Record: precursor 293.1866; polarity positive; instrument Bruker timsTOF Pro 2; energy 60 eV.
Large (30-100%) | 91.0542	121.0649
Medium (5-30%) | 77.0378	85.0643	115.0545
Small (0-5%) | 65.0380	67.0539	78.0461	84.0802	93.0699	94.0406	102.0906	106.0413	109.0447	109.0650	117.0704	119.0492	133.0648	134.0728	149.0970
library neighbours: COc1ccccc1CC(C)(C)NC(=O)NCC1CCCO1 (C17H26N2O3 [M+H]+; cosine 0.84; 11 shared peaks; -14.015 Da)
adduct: [M+H]+
neutral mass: 292.1787
candidate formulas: C9H24N8OS (-0.2 ppm), C16H24N2O3 (+2.2 ppm), C10H25N6O2P (+5.7 ppm); 13 CHNOPSFCl formulas within 10 ppm
formula: C16H24N2O3
rdbe: 6
smiles: COc1ccccc1C(C)(C)NC(=O)NCC1CCCO1
